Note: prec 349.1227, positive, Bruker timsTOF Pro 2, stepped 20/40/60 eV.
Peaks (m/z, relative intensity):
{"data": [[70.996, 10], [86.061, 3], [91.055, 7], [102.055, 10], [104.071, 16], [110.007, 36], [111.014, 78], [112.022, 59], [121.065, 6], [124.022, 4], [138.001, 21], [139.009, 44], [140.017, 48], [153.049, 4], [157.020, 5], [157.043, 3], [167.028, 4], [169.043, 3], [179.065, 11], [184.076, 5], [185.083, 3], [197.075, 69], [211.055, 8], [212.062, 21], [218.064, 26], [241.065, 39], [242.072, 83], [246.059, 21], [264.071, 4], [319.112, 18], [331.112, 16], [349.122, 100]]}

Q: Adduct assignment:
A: [M+H]+
Q: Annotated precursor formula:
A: C17H21N2O4S+
Q: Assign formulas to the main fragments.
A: 242.072 C10H14N2O3S+; 197.075 C9H13N2OS+; 111.014 C5H5NS+
Q: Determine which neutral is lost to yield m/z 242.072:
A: C7H7O
Q: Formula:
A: C17H20N2O4S
Q: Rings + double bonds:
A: 9
Q: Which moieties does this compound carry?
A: amide; benzene ring; thiazole
Q: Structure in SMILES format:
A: c1(OCc2nc(CC(=O)NCC3COCO3)cs2)ccc(C)cc1
